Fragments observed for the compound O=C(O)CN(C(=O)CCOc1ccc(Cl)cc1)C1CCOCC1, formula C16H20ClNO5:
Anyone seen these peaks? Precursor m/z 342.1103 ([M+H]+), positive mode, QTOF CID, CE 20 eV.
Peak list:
342.1109	88	C16H21ClNO5+
258.0528	119	C11H13ClNO4+
183.0211	211	C9H8ClO2+
160.0973	999	C7H14NO3+
141.0101	40	C7H6ClO+
114.0916	59	C6H12NO+
88.0393	90	C3H6NO2+
85.0647	53	C5H9O+
76.0392	55	C2H6NO2+
